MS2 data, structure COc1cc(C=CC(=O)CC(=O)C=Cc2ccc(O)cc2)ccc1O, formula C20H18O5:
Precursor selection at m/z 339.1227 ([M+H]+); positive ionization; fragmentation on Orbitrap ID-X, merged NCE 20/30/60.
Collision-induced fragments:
#Ion m/z  RA
68.9970  57
89.0385  112
91.0541  255
117.0335  434
119.0492  629
121.0648  54
131.0492  162
145.0285  630
147.0442  998
149.0598  152
151.0391  65
151.0755  101
161.0600  62
175.0757  104
177.0549  1000
195.0808  117
223.0761  226
245.0812  65
255.1022  705
339.1231  95
